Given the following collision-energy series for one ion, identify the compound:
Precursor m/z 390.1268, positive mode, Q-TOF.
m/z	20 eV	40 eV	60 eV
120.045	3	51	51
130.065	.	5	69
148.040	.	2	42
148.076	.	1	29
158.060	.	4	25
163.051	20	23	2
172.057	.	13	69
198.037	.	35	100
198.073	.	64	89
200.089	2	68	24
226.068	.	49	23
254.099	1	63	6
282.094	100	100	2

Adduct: [M+H]+. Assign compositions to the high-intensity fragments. 254.099 C13H14F2NO2+, 226.068 C11H10F2NO2+, 200.089 C10H12F2NO+, 198.073 C10H10F2NO+, 198.037 C9H6F2NO2+, 172.057 C8H8F2NO+, 158.060 C10H8NO+, 148.076 C9H10NO+. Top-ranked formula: C19H17F2N3O4. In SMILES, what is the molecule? O=C(CCc1nc(-c2ccco2)no1)N1CCCc2cc(OC(F)F)ccc21.
